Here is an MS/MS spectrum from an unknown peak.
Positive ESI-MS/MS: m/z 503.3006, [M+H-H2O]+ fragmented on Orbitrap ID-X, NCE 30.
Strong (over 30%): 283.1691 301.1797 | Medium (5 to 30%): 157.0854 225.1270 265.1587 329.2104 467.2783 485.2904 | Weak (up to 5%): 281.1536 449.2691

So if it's [M+H-H2O]+, the molecule itself is 503.3006 + 17.0033 = 520.3039 Da.
Candidate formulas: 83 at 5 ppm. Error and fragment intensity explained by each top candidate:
C24H41N8O3P -0.1 ppm, 98%
C29H44O8 +0.5 ppm, 95%
C16H45N10O5PS +1.2 ppm, 98%
C30H40N4O4 -2.1 ppm, 95%
Parsimony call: C29H44O8 (+0.5 ppm, RDBE 8) beats C24H41N8O3P, which covers the fragments equally but needs more heteroatom kinds.
Main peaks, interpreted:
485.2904 C29H41O6+, loss of water (H2O)
329.2104 C21H29O3+, loss of C8H14O4
301.1797 C19H25O3+, loss of C10H18O4
283.1691 C19H23O2+, loss of C10H20O5
265.1587 C19H21O+, loss of C10H22O6
225.1270 C16H17O+, loss of C13H26O6
157.0854 C8H13O3+, loss of C21H30O4
Matched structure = Cyasterone, C29H44O8, CC1OC(=O)C(C)C1CC(O)C(C)(O)C1CCC2(O)C3=CC(=O)C4CC(O)C(O)CC4(C)C3CCC12C
